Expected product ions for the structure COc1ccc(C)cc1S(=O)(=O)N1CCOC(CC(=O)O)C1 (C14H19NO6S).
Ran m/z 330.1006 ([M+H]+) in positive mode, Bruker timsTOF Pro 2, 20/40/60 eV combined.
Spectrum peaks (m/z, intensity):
77.039 = 23 "C6H5+" | 82.066 = 14 "C5H8N+" | 91.055 = 88 "C7H7+" | 93.071 = 15 "C7H9+" | 110.061 = 100 "C6H8NO+" | 169.032 = 17 "C8H9O2S+" | 185.027 = 36 "C8H9O3S+" | 270.080 = 16 "C12H16NO4S+"
CCS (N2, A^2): 168.3
